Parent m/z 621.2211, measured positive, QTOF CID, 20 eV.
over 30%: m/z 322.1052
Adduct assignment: [2M+Na]+. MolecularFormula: C17H17NO4.
